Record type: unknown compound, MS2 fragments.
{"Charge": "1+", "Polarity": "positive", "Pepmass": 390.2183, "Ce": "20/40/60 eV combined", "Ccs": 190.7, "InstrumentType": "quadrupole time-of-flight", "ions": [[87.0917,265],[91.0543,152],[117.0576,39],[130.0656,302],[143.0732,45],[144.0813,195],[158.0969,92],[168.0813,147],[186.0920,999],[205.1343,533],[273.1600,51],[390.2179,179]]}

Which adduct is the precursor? [M+H]+
Formula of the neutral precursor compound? C24H27N3O2
What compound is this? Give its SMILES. O=C(CCCc1c[nH]c2ccccc12)N1CCN(C(=O)Cc2ccccc2)CC1
